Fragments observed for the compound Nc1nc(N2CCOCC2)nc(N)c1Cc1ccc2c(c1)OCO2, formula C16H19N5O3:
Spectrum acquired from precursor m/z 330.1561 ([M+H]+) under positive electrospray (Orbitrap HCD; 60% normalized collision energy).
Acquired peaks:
<208.1192, 999> "C9H14N5O+",
<164.0930, 412> "C7H10N5+",
<135.0439, 406> "C8H7O2+",
<96.0554, 245>,
<113.0707, 69>,
<137.0821, 64>,
<86.0711, 45>,
<69.0445, 40>
